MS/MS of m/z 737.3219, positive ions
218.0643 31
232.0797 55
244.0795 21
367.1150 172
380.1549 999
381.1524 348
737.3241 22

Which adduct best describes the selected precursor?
[2M+Na]+
Give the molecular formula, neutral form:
C20H21F2N3O
Fragmentation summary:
380.1549 C20H21F2N3NaO+
Which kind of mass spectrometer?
Bruker timsTOF Pro 2
Energy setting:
20/40/60 eV combined
Collision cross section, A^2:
258.7
